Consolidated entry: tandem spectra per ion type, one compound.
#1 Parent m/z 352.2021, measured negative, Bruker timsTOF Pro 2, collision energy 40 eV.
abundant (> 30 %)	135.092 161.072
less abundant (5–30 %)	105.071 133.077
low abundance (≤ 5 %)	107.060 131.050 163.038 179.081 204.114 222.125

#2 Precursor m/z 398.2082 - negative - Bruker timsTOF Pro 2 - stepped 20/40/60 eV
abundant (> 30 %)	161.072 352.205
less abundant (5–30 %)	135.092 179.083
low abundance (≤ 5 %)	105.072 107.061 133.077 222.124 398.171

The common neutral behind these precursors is 353.2094 from 352.2021 as [M-H]-; 353.2100 from 398.2082 as [M+HCOO]-.
{"formula": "C21H27N3O2", "fragments": "from the [M-H]- precursor, 161.072 C9H9N2O-, 135.092 C8H11N2-, 133.077 C8H9N2-, 131.050 C9H7O-, 105.071 C8H9-", "smiles": "O=C(Cc1n[nH]c2c1CCCC2)N1CCOC(CCc2ccccc2)C1"}
